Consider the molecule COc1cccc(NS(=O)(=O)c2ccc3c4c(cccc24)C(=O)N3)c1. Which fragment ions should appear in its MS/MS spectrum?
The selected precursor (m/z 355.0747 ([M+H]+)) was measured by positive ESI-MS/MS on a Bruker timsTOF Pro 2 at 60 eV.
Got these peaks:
77.0396 116 C6H5+
93.0574 118 C6H7N+
94.0654 349 C6H8N+
97.0235 54
107.0365 36 C6H5NO+
114.0459 94
122.0605 63 C7H8NO+
123.0675 110 C7H9NO+
138.0566 48
140.0493 820 C10H6N+
141.0574 332
142.0688 40
168.0445 368 C11H6NO+
169.0525 999
184.0390 150
205.0847 35
